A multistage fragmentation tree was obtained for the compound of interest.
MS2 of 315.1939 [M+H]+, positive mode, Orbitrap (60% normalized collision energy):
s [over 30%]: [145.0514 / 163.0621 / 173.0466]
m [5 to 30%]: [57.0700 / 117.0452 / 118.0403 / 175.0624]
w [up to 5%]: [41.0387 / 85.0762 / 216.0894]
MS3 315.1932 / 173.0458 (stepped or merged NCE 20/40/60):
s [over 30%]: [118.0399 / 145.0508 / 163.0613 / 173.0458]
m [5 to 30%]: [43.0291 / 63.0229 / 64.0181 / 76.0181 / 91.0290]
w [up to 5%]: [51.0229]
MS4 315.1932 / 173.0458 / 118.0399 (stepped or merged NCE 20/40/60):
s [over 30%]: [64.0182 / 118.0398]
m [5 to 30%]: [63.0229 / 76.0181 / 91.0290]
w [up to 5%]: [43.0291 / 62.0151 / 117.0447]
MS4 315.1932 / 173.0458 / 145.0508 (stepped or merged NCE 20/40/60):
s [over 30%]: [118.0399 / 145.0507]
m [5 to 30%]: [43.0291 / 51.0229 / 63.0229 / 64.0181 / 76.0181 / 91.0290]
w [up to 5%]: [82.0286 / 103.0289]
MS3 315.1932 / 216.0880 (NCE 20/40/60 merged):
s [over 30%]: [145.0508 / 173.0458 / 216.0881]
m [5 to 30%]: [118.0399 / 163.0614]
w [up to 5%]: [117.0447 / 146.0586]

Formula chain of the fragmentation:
C16H23N6O+, minus C8H18N2 gives C8H5N4O+, minus C2HNO gives C6H4N3+
C16H23N6O+, minus C8H18N2 gives C8H5N4O+, minus CO gives C7H5N4+
C16H23N6O+, minus C6H13N gives C10H10N5O+
- Assigned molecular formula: C16H22N6O
- Elucidated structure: C1CN(C(C)(C)C)CCN1C(=O)c1ccc(-c2nc[nH]n2)nc1
- State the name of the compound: 1-tert-butyl-4-[6-(1H-1,2,4-triazol-3-yl)pyridine-3-carbonyl]piperazine
